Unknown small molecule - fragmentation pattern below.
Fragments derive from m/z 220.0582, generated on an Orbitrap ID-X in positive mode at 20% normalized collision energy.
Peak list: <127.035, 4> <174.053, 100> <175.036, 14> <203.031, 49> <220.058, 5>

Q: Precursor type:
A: [M+H]+
Q: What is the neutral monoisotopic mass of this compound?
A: 219.0507
Q: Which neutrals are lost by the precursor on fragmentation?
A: H3N (ammonia) to 203.031, CH2O2 (formic acid (or H2O + CO)) to 174.053
Q: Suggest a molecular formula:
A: C9H8F3NO2
Q: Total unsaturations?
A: 5
Q: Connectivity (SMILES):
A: NC(C(=O)O)c1ccc(C(F)(F)F)cc1
